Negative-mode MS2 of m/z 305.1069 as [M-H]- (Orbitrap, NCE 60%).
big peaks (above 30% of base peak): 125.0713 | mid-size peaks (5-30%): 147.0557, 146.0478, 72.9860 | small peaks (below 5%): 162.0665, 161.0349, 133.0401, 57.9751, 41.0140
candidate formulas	C9H19ClN8S (0.0 ppm), C11H16F2N4O4 (+0.7 ppm), C14H18N4O2S (-2.8 ppm), C12H12F2N8 (-3.7 ppm); 22 CHNOPSFCl formulas within 5 ppm
formula	C14H18N4O2S
fragments	147.0557 C8H7N2O-, 146.0478 C8H6N2O-, 72.9860 CHN2S-, 57.9751 CNS-
groups	amide; nitrile; pyridine
smiles	Cc1cc(C)n(NC(=S)NC(=O)CC(C)C)c(=O)c1C#N
